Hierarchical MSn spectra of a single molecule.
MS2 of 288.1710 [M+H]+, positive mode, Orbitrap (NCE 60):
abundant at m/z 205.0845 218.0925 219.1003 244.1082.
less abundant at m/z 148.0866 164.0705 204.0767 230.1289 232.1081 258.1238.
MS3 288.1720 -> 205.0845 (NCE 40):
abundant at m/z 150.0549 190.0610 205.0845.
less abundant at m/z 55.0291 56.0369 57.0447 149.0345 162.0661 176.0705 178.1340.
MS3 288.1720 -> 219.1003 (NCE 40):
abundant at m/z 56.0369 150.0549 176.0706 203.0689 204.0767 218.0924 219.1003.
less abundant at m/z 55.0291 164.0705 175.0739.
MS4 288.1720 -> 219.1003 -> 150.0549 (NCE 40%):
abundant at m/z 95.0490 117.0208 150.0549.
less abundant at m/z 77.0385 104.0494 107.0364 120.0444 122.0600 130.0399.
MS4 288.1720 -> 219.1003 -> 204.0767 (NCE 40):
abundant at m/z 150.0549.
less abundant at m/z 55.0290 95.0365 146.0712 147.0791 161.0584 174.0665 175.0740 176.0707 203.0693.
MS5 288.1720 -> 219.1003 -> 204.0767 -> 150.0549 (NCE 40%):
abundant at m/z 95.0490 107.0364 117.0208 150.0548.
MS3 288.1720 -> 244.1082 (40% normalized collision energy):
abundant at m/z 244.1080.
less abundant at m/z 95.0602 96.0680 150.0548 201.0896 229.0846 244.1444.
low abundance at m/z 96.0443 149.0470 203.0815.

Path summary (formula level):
C16H22N3O2+ -(C6H11)-> C10H11N3O2+
C16H22N3O2+ -(C5H9)-> C11H13N3O2+ -(CH3)-> C10H10N3O2+ -(C2H2N2)-> C8H8NO2+
C16H22N3O2+ -(C3H8)-> C13H14N3O2+
- Formula: C16H21N3O2
- 2D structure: COc1ccc(-c2nnc3n2CCCCCC3)c(OC)c1
